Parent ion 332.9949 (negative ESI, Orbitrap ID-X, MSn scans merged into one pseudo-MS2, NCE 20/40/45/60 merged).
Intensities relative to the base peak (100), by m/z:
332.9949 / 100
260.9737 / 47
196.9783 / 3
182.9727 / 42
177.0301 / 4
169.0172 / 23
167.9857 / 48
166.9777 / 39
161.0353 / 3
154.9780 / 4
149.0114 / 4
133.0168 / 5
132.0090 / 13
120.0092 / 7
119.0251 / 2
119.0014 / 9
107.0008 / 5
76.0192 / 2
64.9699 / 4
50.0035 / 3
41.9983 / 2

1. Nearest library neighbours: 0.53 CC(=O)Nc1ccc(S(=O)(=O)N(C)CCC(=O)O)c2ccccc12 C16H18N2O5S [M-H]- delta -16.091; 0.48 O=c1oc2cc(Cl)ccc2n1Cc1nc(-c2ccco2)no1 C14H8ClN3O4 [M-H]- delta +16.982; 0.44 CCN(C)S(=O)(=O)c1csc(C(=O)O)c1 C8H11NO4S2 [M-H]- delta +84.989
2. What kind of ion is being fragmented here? [M-H]-
3. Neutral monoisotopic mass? 334.0026
4. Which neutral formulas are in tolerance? C9H13ClF2N2O3S2 (-0.7 ppm), C11H11ClN2O6S (-1.4 ppm), C8H9ClF2N2O8 (+1.9 ppm), C13H12Cl2O6 (+3.2 ppm); 58 CHNOPSFCl formulas within 5 ppm
5. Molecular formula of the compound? C11H11ClN2O6S
6. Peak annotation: 260.9737 C8H6ClN2O4S-, 167.9857 C7H3ClNO2-, 132.0090 C7H2NO2-, 64.9699 HO2S-
7. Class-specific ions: 41.9983 = cyanate
8. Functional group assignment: carboxylic acid; sulfonamide; benzene ring; aryl chloride
9. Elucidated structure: CN(CCC(=O)O)S(=O)(=O)c1cc2oc(=O)[nH]c2cc1Cl
